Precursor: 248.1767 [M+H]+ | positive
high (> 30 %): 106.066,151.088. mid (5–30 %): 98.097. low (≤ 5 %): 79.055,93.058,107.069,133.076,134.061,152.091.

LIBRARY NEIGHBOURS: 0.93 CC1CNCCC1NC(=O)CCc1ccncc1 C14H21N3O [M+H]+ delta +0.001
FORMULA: C14H21N3O
PRECURSOR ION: C14H22N3O+
SMILES: CC1(NC(=O)CCc2ccncc2)CCNCC1
NAME: N-(4-methylpiperidin-4-yl)-3-(pyridin-4-yl)propanamide
INSTRUMENT: Bruker timsTOF Pro 2
COLLISION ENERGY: 40 eV
